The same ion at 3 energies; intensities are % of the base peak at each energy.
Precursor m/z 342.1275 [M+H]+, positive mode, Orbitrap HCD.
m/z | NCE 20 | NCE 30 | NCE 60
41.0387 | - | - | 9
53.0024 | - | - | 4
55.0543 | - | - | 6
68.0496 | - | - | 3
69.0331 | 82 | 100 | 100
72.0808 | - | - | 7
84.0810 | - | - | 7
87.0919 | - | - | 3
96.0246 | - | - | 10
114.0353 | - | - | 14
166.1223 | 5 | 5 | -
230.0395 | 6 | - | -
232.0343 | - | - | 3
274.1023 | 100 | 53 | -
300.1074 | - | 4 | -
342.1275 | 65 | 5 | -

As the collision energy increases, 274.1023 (C11H17FN3O2S+) gives way to 69.0331 (C4H5O+) as the dominant ion.
Question: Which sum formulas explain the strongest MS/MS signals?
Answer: 274.1023 C11H17FN3O2S+, 69.0331 C4H5O+
Question: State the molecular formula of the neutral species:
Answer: C15H20FN3O3S
Question: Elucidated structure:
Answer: CC1(C)CN(C(=O)C2CC2)CCN1S(=O)(=O)c1cncc(F)c1
